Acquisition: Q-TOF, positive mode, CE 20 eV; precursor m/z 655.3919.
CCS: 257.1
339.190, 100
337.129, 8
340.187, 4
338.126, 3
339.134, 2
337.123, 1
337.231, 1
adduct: [2M+Na]+
formula: C16H24N6O
precursor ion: C32H48N12NaO2+
